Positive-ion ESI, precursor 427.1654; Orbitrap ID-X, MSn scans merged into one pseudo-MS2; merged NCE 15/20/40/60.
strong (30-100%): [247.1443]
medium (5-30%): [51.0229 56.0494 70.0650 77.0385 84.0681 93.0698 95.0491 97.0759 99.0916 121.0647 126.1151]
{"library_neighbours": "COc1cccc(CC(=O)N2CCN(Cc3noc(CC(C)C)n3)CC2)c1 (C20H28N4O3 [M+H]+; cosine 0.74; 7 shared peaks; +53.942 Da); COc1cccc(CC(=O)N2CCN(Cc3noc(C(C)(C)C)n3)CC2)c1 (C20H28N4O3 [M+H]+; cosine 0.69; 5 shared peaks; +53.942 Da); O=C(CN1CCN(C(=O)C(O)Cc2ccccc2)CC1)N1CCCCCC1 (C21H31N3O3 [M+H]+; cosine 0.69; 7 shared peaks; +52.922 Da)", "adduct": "[M+H]+", "neutral_mass": "426.1571", "candidate_formulas": "C21H23ClN6O2 (+2.4 ppm), C16H23FN8O3S (-3.9 ppm), C15H24F2N4O8 (+4.5 ppm), C25H25F2O2P (+4.9 ppm); 99 CHNOPSFCl formulas within 5 ppm", "formula": "C21H23ClN6O2", "fragments": "247.1443 C14H19N2O2+, 121.0647 C8H9O+, 99.0916 C5H11N2+, 95.0491 C6H7O+, 84.0681 C4H8N2+, 77.0385 C6H5+, 70.0650 C4H8N+, 56.0494 C3H6N+", "smiles": "CC(Oc1ccccc1)C(=O)N1CCN(Cc2nnnn2-c2ccc(Cl)cc2)CC1"}
